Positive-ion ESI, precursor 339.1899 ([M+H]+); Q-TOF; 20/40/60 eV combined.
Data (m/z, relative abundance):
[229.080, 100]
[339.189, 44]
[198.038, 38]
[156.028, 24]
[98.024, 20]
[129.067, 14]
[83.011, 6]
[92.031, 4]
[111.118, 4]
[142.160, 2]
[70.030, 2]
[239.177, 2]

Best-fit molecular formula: C15H25F3N2O3. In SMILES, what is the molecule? CN(C(=O)CCNC(=O)OCC(F)(F)F)C1CCCCCCC1.
